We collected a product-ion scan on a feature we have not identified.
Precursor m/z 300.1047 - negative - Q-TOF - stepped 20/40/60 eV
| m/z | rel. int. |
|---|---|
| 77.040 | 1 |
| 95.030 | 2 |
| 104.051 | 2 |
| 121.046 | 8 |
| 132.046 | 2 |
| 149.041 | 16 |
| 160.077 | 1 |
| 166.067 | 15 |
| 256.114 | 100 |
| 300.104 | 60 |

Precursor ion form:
[M-H]-
Which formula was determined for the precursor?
C17H15FNO3-
Give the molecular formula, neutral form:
C17H16FNO3
Number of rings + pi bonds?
10
Key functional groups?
carboxylic acid, amide, benzene ring, aryl fluoride
Candidate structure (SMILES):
O=C(CCc1ccc(F)cc1)NCc1ccc(C(=O)O)cc1
